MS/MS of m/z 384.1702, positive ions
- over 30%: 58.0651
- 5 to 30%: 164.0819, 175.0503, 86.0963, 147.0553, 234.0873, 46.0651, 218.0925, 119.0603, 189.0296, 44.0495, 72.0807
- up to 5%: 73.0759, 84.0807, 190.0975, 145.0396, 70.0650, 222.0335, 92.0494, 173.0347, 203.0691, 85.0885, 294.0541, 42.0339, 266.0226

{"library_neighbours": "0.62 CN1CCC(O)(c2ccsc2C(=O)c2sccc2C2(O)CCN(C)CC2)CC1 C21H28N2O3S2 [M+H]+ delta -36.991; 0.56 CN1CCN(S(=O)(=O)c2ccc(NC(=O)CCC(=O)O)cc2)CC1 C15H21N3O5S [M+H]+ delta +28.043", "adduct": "[M+H]+", "neutral_mass": "383.1627", "formula": "C16H25N5O4S", "fragments": "175.0503 C9H7N2O2+; 147.0553 C8H7N2O+; 86.0963 C5H12N+; 58.0651 C3H8N+; 46.0651 C2H8N+", "diagnostic_ions": "58.0651 = dimethyliminium", "smiles": "Cc1oc(-c2[nH]ncc2C(=O)N(C)C)cc1S(=O)(=O)NCCCN(C)C", "name": "5-(4-{[3-(DIMETHYLAMINO)PROPYL]SULFAMOYL}-5-METHYLFURAN-2-YL)-N,N-DIMETHYL-1H-PYRAZOLE-4-CARBOXAMIDE", "instrument": "Orbitrap ID-X", "collision_energy": "NCE 60%"}
